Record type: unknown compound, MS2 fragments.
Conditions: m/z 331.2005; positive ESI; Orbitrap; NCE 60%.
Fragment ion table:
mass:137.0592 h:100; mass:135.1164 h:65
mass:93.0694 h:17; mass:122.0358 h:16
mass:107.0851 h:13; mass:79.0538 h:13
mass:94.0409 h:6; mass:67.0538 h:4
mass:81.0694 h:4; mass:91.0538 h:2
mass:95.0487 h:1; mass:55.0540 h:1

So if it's [M+H]+, the molecule itself is 331.2005 - 1.0073 = 330.1932 Da.
How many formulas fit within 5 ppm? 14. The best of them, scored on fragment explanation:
C13H27N6O2P -0.3 ppm, 100%
C12H23FN8O2 +1.3 ppm, 100%
C19H26N2O3 -3.4 ppm, 100%
Fragment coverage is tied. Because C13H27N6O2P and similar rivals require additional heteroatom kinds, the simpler C19H26N2O3 is chosen (-3.4 ppm; RDBE 8).
Consistent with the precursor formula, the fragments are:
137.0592 C8H9O2+, loss of C11H18N2O
135.1164 C10H15+, loss of C9H12N2O3
122.0358 C7H6O2+, loss of C12H21N2O
107.0851 C8H11+, loss of C11H16N2O3
93.0694 C7H9+, loss of C12H18N2O3
We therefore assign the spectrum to COc1ccc(CNC(=O)NC23CC4CC(CC(C4)C2)C3)cc1O, a compound of formula C19H26N2O3.
